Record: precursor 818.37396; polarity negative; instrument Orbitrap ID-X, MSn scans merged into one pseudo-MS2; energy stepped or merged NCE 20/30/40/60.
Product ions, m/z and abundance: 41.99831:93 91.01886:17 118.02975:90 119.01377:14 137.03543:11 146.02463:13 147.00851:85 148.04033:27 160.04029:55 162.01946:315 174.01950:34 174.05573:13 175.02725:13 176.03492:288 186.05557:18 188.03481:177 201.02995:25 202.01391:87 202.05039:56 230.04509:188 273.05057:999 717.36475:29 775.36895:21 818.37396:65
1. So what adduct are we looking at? [M-H]-
2. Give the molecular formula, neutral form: C42H49N11O7
3. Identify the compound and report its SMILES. CN(C)C(=O)c1cc2cnc(Nc3ccc(N4CCN(CCCCNC(=O)COc5cccc6c5C(=O)N(C5CCC(=O)NC5=O)C6=O)CC4)cn3)nc2n1C1CCCC1
4. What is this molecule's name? BSJ-04-132
